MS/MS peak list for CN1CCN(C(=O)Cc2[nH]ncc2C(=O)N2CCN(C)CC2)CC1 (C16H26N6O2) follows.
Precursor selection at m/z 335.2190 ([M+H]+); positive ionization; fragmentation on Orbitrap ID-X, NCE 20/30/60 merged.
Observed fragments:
[235.1190, 100] <C11H15N4O2+>
[101.1070, 33] <C5H13N2+>
[135.0187, 30] <C6H3N2O2+>
[99.0914, 26] <C5H11N2+>
[335.2186, 19] <C16H27N6O2+>
[109.0393, 18] <C5H5N2O+>
[98.0835, 14] <C5H10N2+>
[159.0415, 6]
